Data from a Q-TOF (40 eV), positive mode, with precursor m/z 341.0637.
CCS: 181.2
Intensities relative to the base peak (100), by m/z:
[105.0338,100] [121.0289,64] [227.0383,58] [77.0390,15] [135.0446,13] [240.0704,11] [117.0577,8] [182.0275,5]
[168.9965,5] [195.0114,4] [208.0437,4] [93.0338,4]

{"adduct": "[M+H]+", "formula": "C14H16N2O4S2", "smiles": "O(C)CCS(=O)(=O)c1ccc(C(=O)N(C)c2nccs2)cc1"}
